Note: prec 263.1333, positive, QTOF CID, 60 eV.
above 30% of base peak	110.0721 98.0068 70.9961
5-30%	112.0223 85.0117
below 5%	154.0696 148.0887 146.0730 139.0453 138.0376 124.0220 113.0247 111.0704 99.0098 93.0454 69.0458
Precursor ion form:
[M+H]+
What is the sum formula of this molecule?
C13H18N4S
Structure, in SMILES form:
Cc1nccc(NCc2csc(C(C)(C)C)n2)n1
